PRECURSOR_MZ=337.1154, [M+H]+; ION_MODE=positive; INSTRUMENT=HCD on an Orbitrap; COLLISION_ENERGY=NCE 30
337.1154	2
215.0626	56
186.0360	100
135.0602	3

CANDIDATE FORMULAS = C7H22ClFN8S2 (-0.1 ppm), C8H22Cl2N6O4 (+0.5 ppm), C17H15F3N2O2 (-1.3 ppm), C14H16N4O6 (+3.4 ppm); 44 CHNOPSFCl formulas within 5 ppm
FORMULA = C17H15F3N2O2
FRAGMENTS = 215.0626 C9H9F2N2O2+, 186.0360 C8H6F2NO2+, 135.0602 C9H8F+
SMILES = c1(F)cccc(C2CCN2C(=O)c2ccc(OCC(F)F)nc2)c1
NAME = 2-(2,2-difluoroethoxy)-5-[2-(3-fluorophenyl)azetidine-1-carbonyl]pyridine
